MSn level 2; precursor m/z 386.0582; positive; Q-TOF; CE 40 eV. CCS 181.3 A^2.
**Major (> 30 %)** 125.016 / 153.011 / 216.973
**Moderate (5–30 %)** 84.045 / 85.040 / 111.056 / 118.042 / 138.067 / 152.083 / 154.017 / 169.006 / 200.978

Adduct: [M+H]+
Precursor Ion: C15H17ClN3O5S+
Fragments: 216.973 C8H6ClO3S+, 200.978 C8H6ClO2S+, 138.067 C6H8N3O+, 125.016 C7H6Cl+, 85.040 C3H5N2O+
Diagnostic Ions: 125.016 = chlorobenzyl
Formula: C15H16ClN3O5S
Groups: sulfonamide; benzene ring; morpholine; aryl chloride
Smiles: Cc1nnc(C2CN(S(=O)(=O)c3cc(Cl)cc4c3OCC4)CCO2)o1
Name: 4-[(5-chloro-2,3-dihydro-1-benzofuran-7-yl)sulfonyl]-2-(5-methyl-1,3,4-oxadiazol-2-yl)morpholine
